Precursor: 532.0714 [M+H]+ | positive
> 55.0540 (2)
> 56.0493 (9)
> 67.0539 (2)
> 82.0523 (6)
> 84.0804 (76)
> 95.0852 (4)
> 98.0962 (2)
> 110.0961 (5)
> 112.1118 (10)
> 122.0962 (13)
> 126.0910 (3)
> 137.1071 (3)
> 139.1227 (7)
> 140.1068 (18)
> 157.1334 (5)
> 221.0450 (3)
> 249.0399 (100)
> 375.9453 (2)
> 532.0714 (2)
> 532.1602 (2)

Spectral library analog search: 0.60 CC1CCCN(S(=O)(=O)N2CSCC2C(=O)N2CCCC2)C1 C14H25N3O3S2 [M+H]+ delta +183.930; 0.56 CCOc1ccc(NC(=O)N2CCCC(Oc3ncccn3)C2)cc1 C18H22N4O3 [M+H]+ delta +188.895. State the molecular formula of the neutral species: C21H21F3IN3O2. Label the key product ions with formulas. 249.0399 C13H6F3NO+; 140.1068 C8H14NO+; 84.0804 C5H10N+. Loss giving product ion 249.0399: C8H16IN2O. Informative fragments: 84.0804 = tetrahydropyridinium (piperidine type). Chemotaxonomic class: Benzene and substituted derivatives / Benzoic acids and derivatives. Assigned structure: O=C(c1ccc(F)c(F)c1Nc1ccc(I)cc1F)N1CC(O)(C2CCCCN2)C1. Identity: Cobimetinib. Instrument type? Orbitrap ID-X. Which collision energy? merged NCE 20/30/45/60.
